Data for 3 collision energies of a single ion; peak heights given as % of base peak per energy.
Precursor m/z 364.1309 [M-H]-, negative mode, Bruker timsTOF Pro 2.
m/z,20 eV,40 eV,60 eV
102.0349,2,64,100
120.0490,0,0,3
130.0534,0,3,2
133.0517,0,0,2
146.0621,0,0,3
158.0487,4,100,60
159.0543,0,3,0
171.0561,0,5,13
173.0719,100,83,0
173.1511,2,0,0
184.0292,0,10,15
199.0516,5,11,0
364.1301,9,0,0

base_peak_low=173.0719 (C10H9N2O-); base_peak_high=102.0349 (C7H4N-)
formula	C20H19N3O4
name	N-(3,4-dihydro-2H-1,5-benzodioxepin-7-yl)-2-(3-methyl-4-oxo-3,4-dihydrophthalazin-1-yl)acetamide
smiles	c12ccccc1c(CC(=O)Nc1ccc3c(c1)OCCCO3)nn(C)c2=O
